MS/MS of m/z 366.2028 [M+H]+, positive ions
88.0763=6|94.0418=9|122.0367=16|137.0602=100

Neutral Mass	365.1951
Formula	C18H27N3O5
Smiles	COc1cc(CNC(=O)N2CCC(C)OC(C)C2)ccc1OCC(N)=O
Instrument	Bruker timsTOF Pro 2
Collision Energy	60 eV
Ccs	189.5
